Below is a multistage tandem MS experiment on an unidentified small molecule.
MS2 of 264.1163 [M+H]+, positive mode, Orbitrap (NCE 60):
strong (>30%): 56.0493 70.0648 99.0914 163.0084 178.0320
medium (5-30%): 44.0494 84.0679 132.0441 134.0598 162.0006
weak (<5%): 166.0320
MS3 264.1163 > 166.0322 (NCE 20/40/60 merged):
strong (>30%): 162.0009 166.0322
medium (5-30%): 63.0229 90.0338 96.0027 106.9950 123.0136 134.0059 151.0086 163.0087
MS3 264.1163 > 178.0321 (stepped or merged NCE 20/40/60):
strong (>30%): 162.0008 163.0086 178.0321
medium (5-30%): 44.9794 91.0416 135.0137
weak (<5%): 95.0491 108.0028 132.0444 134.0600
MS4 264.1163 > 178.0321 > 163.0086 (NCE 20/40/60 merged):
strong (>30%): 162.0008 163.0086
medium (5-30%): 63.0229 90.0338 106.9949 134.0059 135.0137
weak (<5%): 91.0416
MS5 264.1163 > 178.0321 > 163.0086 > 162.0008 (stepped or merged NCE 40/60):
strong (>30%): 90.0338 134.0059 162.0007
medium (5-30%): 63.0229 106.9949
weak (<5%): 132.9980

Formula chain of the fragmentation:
C13H18N3OS+ -(C5H10N2)-> C8H8NOS+
C13H18N3OS+ -(C4H10N2)-> C9H8NOS+ -(CH3)-> C8H5NOS+ -(H)-> C8H4NOS+
Question: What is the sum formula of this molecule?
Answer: C13H17N3OS
Question: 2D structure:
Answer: COc1ccc2nc(CN3CCNCC3)sc2c1
